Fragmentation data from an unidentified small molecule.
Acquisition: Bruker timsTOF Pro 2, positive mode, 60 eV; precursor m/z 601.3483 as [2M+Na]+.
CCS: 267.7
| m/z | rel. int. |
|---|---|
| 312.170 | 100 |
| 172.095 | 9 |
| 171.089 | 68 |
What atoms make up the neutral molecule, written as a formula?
C16H23N3O2
What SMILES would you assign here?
CC1OCCC1(C)NC(=O)Nc1ccc(C2CCC2)cn1
